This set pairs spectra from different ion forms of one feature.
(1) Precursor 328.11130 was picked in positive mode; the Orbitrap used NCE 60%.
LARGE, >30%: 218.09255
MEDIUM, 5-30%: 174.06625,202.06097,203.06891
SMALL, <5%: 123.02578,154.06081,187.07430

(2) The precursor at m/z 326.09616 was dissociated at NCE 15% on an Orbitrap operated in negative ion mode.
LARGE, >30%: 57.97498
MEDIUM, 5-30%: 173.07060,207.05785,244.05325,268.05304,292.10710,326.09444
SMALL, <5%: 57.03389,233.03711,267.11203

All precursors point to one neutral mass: 327.1040 from 328.11130 as [M+H]+, 327.1034 from 326.09616 as [M-H]-.
Formula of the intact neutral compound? C17H17N3O2S. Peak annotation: from the [M+H]+ precursor, 203.06891 C10H9N3O2+. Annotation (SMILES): CC1=C(C(=O)Nc2ccccc2)C(c2ccc(C)o2)NC(=S)N1.
